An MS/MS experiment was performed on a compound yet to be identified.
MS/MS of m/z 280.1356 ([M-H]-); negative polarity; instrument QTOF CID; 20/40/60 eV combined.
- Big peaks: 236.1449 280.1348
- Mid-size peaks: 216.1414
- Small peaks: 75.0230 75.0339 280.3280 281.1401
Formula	C15H20FNO3
Groups	carboxylic acid; tertiary amine; benzene ring; aryl fluoride
Smiles	CCN(Cc1ccc(C(=O)O)cc1F)CC1CCOC1
